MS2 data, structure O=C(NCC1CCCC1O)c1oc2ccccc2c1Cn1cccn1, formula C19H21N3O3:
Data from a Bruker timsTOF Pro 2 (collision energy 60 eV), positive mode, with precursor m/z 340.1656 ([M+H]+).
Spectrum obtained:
77.0391 24
79.0547 27
81.0704 31
91.0548 24
103.0551 54
105.0705 10
115.0550 9
119.0499 14
128.0494 3
131.0500 61
141.0707 3
145.0663 3
146.0611 31
147.0445 4
156.0450 9
159.0450 100
174.0555 34
175.0400 3
186.0553 10
197.0706 4
